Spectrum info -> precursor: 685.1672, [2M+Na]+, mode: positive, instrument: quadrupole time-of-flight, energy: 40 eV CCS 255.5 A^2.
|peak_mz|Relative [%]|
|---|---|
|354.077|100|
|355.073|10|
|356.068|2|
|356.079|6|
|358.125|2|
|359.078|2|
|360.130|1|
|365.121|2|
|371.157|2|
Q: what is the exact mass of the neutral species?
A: 331.0878
Q: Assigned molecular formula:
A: C17H17NO4S
Q: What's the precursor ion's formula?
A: C34H34N2NaO8S2+
Q: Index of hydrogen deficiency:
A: 10
